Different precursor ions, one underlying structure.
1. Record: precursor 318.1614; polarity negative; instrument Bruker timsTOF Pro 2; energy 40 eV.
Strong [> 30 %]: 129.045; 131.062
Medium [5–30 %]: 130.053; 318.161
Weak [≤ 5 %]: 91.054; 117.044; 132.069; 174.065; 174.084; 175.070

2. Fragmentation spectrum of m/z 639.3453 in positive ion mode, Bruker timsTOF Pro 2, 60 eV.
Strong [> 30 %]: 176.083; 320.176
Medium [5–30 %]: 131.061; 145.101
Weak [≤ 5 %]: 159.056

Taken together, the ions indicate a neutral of 319.1687 from 318.1614 as [M-H]-, 319.1690 from 639.3453 as [2M+H]+.
{"formula": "C20H21N3O", "fragments": "from the [M-H]- precursor, 132.069 C8H8N2-, 131.062 C8H7N2-, 130.053 C8H6N2-, 129.045 C8H5N2-", "smiles": "c12ccccc1CCCC2(C)NC(=O)Cc1c[nH]c2ncccc12"}
